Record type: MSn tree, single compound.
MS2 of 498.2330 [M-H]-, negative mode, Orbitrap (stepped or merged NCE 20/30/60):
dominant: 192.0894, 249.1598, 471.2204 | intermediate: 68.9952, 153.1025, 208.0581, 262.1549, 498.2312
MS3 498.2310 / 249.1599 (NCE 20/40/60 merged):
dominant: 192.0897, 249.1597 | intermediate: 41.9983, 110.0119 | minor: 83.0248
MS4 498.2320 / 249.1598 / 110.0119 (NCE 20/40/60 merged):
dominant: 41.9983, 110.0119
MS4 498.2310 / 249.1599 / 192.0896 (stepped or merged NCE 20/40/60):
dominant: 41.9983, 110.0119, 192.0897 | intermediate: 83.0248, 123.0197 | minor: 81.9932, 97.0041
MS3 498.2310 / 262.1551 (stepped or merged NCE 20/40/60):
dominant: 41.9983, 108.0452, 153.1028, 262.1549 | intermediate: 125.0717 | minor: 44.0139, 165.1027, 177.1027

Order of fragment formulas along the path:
C23H31F3N5O4-, minus C9H10F3N3O2 gives C14H21N2O2-, minus C4H9 gives C10H12N2O2-
C23H31F3N5O4-, minus C9H11F3N2O2 gives C14H20N3O2-
What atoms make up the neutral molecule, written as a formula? C23H32F3N5O4. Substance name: Nirmatrelvir. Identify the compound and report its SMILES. CC(C)(C)C(NC(=O)C(F)(F)F)C(=O)N1CC2C(C1C(=O)NC(C#N)CC1CCNC1=O)C2(C)C.
